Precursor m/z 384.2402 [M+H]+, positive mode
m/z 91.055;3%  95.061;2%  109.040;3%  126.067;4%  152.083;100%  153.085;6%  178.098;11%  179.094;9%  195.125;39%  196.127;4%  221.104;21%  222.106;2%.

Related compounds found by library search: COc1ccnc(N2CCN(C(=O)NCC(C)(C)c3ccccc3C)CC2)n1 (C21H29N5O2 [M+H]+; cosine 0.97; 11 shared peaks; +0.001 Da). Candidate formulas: C18H38FNO2S2 (+0.3 ppm), C18H30FN5O3 (-0.9 ppm), C21H29N5O2 (+2.1 ppm), C20H33NO6 (+5.6 ppm), C13H30FN7O5 (+9.6 ppm); 35 CHNOPSFCl formulas within 10 ppm. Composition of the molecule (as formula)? C21H29N5O2. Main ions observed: 221.104 C10H13N4O2+, 195.125 C9H15N4O+, 179.094 C8H11N4O+, 178.098 C9H12N3O+, 152.083 C7H10N3O+. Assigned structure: COc1ccnc(N2CCN(C(=O)NCC(C)(C)Cc3ccccc3)CC2)n1. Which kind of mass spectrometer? Bruker timsTOF Pro 2. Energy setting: 40 eV. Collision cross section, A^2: 185.6.
